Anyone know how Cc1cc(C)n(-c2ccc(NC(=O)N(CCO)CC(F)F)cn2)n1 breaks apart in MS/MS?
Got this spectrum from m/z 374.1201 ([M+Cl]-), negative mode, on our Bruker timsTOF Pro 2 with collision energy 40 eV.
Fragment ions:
m/z, Abund
318.137, 9.6
298.129, 2.6
254.138, 21.3
254.105, 19.5
238.108, 3.1
215.085, 3.0
213.086, 2.6
213.077, 16.5
211.106, 3.0
211.097, 3.3
187.099, 100.0
84.046, 17.8
Collision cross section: 263.4
